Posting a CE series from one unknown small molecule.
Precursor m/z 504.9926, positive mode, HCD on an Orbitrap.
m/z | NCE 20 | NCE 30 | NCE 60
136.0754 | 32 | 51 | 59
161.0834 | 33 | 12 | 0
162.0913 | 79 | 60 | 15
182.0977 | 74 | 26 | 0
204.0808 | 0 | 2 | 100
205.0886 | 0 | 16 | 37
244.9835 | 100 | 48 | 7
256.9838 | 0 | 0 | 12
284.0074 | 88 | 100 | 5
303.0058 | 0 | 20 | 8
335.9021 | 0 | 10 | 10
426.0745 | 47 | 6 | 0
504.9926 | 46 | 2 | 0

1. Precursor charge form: [M+H]+
2. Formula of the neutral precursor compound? C22H19Br2FN2O
3. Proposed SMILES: COc1cccc(NCC(F)Cn2c3ccc(Br)cc3c3cc(Br)ccc32)c1
4. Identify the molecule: P7C3-A20
